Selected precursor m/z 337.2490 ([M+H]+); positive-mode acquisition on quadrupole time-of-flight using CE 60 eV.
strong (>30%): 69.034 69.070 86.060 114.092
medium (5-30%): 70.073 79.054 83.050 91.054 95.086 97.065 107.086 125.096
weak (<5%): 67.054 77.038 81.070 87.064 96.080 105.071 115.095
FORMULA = C19H32N2O3
GROUPS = amide
SMILES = C(C(=O)N(C)C1C2CCOC2C1(C)C)C(C)NC(=O)C1CCCC1
NAME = 3-(cyclopentylformamido)-N-{7,7-dimethyl-2-oxabicyclo[3.2.0]heptan-6-yl}-N-methylbutanamide
